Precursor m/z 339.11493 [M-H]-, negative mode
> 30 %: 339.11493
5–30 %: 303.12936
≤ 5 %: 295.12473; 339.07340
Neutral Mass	340.1212
Formula	C22H16N2O2
Rdbe	16
Name	4-(4,5-Diphenyl-1H-imidazol-2-yl)benzoic Acid
Smiles	O=C(O)c1ccc(-c2nc(-c3ccccc3)c(-c3ccccc3)[nH]2)cc1
Instrument	Orbitrap ID-X
Collision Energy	20% (normalized)
